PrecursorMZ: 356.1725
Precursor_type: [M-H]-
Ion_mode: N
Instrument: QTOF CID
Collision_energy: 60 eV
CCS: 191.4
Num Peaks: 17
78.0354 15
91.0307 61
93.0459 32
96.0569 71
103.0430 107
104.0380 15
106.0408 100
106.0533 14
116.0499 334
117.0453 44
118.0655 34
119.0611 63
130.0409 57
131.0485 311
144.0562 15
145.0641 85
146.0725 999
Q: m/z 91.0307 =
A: C5H3N2-
Q: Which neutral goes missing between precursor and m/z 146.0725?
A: C10H14N2O3
Q: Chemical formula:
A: C18H23N5O3
Q: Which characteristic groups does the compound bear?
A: amide; lactam; pyrazole; pyrimidine
Q: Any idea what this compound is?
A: 2,7-dimethyl-N-[(2S,3S)-6-oxo-2-(oxolan-2-yl)piperidin-3-yl]pyrazolo[1,5-a]pyrimidine-6-carboxamide
Q: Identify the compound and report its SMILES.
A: Cc1cc2ncc(C(=O)NC3CCC(=O)NC3C3CCCO3)c(C)n2n1
